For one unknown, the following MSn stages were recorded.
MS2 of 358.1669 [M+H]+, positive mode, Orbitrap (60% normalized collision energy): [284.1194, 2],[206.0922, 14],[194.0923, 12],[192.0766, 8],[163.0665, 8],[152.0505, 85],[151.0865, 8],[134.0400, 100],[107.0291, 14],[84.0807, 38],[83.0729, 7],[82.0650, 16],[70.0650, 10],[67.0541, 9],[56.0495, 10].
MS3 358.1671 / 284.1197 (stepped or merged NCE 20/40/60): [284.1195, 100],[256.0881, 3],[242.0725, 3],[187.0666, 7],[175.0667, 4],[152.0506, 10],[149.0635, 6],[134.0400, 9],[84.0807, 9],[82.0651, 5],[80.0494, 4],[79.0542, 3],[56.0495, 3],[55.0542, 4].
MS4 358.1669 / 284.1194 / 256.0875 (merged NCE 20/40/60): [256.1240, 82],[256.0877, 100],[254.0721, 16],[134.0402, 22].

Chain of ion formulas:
C18H21FN5O2+, minus C2H6N2O gives C16H15FN3O+, minus C2H4 gives C14H11FN3O+
formula: C18H20FN5O2
smiles: Cn1c(=O)cc(N2CCCC(N)C2)n(Cc2cc(F)ccc2C#N)c1=O
name: Trelagliptin
